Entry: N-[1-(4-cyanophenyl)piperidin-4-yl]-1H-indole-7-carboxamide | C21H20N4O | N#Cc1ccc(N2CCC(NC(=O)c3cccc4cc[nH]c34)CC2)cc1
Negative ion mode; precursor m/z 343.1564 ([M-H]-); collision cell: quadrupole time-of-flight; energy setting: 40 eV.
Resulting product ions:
# abundant [> 30 %]
213.1033 [C13H13N2O-] 116.0512 [C8H6N-] 117.0467 [C7H5N2-] 159.0564 [C9H7N2O-] 141.0457 [C9H5N2-] 343.1564 [C21H19N4O-]
# less abundant [5–30 %]
158.0608 [C10H8NO-] 172.0769 [C11H10NO-] 185.0717 [C11H9N2O-] 225.1027 [C14H13N2O-]
# low abundance [≤ 5 %]
114.0353 [C8H4N-] 195.0912 [C13H11N2-] 170.0719 [C10H8N3-]
